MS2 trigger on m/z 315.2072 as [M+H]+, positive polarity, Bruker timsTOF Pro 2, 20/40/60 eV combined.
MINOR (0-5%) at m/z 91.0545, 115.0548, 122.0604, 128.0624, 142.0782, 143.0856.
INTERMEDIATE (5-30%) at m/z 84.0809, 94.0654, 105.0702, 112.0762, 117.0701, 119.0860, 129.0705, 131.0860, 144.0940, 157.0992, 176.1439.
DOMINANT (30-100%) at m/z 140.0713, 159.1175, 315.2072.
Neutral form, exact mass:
314.1994
The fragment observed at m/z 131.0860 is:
C10H11+
Determine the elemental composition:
C19H26N2O2
Substructures:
amide, lactam, benzene ring, pyrrolidine
Putative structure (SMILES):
Cc1ccc(C2CCCN2C(=O)C2CCN(C)C(=O)C2)cc1C
